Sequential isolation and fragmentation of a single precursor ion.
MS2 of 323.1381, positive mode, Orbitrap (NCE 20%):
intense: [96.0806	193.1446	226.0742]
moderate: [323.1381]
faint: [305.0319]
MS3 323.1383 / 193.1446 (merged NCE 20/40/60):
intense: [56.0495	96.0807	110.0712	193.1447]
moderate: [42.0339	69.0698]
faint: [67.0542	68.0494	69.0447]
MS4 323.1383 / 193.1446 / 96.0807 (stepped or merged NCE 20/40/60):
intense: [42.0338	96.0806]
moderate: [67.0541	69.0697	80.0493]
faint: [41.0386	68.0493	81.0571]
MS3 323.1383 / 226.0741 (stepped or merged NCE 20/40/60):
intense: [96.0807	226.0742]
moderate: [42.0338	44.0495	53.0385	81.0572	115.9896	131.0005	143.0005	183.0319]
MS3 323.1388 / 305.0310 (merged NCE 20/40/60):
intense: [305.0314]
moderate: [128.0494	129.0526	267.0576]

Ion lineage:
C14H20ClN6O+, minus C4H3ClN2O gives C10H17N4+, minus C4H7N3 gives C6H10N+
C14H20ClN6O+, minus C4H7N3 gives C10H13ClN3O+
ADDUCT: [M+H]+
FORMULA: C14H19ClN6O
SMILES: O(c1ncc(Cl)cn1)C1CCN(Cc2nnc(C)n2C)CC1
